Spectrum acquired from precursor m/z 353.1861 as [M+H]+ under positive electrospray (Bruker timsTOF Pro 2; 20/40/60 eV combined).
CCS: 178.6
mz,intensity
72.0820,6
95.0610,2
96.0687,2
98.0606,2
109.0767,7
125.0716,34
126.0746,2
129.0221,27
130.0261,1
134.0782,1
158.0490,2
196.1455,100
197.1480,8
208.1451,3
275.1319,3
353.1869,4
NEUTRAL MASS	352.1778
FRAGMENTS	196.1455 C10H18N3O+; 129.0221 C5H6ClN2+; 125.0716 C6H9N2O+
FORMULA	C16H25ClN6O
SMILES	CCN1CCOC(CNCc2c(Cl)cnn2C)C1c1cnn(C)c1
